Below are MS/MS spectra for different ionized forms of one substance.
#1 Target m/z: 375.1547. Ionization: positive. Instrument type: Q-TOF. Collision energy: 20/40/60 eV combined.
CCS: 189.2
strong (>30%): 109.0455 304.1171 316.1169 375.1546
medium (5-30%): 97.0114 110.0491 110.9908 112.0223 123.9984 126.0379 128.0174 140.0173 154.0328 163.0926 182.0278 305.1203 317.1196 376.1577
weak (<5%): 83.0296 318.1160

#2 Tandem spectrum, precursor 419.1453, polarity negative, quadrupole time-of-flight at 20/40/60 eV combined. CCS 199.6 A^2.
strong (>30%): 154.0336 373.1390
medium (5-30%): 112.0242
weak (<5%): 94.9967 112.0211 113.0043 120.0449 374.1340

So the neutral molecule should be 374.1474 from 375.1547 as [M+H]+, 374.1471 from 419.1453 as [M+HCOO]-.
FORMULA: C20H23FN2O2S
FRAGMENTS: from the [M+H]+ precursor, 316.1169 C18H19FNOS+, 304.1171 C17H19FNOS+, 182.0278 C8H8NO2S+, 163.0926 C11H12F+, 109.0455 C7H6F+
SMILES: CC(=O)NCc1ccc(C(=O)NCC2(c3ccc(F)cc3)CCCC2)s1
